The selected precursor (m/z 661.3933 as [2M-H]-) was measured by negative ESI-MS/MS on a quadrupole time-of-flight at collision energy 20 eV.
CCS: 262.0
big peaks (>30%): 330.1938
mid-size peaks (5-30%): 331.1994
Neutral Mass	331.2008
Formula	C17H25N5O2
Fragments	330.1938 C17H24N5O2-
